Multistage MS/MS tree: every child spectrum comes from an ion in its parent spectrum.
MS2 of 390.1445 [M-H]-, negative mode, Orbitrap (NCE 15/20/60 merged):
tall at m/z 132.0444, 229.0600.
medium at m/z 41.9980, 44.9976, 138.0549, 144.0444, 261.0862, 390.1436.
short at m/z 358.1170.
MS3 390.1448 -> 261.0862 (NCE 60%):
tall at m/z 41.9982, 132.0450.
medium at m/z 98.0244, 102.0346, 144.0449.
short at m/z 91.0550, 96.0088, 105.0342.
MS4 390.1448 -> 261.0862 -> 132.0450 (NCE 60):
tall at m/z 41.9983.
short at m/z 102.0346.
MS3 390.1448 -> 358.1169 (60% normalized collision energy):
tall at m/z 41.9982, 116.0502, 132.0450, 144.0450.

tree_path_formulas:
C22H20N3O4- -(C9H7N)-> C13H13N2O4- -(C5H7NO3)-> C8H6NO-
C22H20N3O4- -(CH4O)-> C21H16N3O3-
Molecular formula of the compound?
C22H21N3O4
Compound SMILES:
COC(=O)C(Cc1c[nH]c2ccccc12)NC(=O)CN1Cc2ccccc2C1=O
